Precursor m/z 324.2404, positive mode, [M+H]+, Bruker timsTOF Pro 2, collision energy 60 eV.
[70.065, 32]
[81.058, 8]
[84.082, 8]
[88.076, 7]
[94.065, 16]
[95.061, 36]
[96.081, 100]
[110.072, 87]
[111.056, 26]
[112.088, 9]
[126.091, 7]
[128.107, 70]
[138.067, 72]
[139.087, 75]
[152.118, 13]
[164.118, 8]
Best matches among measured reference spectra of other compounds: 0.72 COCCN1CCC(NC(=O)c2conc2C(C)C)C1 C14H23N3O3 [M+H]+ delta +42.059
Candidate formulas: C16H29N5O2 (+3.1 ppm), C11H30ClN9 (+5.7 ppm), C15H33NO6 (+7.2 ppm); 9 CHNOPSFCl formulas within 10 ppm
Molecular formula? C16H29N5O2
Moieties: methoxy; tertiary amine; urea; pyrrolidine; pyrazole
Q: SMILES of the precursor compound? COCCN1CCC(NC(=O)Nc2c(C)nn(C(C)C)c2C)C1
